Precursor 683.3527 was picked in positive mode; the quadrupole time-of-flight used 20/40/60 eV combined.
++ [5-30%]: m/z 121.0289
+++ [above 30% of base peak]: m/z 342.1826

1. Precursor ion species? [2M+H]+
2. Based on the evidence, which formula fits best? C19H23N3O3
3. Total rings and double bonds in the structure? 10
4. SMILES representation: CC(C)c1noc(C23CCCC2CN(C(=O)c2cccc(O)c2)C3)n1
5. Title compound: 3-[(3aS,6aS)-3a-[3-(propan-2-yl)-1,2,4-oxadiazol-5-yl]-octahydrocyclopenta[c]pyrrole-2-carbonyl]phenol
